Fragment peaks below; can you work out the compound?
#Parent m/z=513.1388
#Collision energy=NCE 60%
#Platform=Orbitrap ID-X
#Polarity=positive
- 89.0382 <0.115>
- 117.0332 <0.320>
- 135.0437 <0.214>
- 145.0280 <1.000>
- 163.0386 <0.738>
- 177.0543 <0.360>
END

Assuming [M+H-H2O]+, what neutral mass results? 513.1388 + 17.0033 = 530.1421 Da.
Mass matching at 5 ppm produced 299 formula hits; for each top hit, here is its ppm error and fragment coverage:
C16H24F2N6O12 +0.1 ppm, 100%
C22H30F4O6S2 +0.2 ppm, 100%
C24H28F2O9S -0.2 ppm, 100%
C20H19FN10O7 -0.3 ppm, 100%
C26H26O12 -0.6 ppm, 100%
Tie-break: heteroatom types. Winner C26H26O12 (-0.6 ppm, RDBE 14); runner-up C16H24F2N6O12 needs more element kinds.
Subformula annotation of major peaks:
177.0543 C10H9O3+, loss of C16H16O8; feruloyl acylium
163.0386 C9H7O3+, loss of C17H18O8; caffeoyl acylium
145.0280 C9H5O2+, loss of C17H20O9
135.0437 C8H7O2+, loss of C18H18O9
117.0332 C8H5O+, loss of C18H20O10
89.0382 C7H5+, loss of C19H20O11
Fragments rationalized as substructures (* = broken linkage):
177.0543 *C(=O)C=Cc1ccc(O)c(OC)c1
163.0386 *C(=O)C=Cc1ccc(O)c(O)c1
135.0437 *C=Cc1ccc(O)c(O)c1
Which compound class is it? Organic oxygen compounds > Organooxygen compounds
What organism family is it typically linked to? Rubiaceae
Identity: 4-Caffeoyl-5-feruloylquinic acid, C26H26O12, structure COc1cc(C=CC(=O)OC2CC(O)(C(=O)O)CC(O)C2OC(=O)C=Cc2ccc(O)c(O)c2)ccc1O.
